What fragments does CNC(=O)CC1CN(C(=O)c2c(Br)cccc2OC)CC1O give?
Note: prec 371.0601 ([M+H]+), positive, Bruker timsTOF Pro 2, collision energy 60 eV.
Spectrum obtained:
75.0240 8
76.0318 8
78.0469 8
154.9493 62
169.9364 100
182.9497 16
197.9315 50
212.9554 89
Collision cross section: 172.1
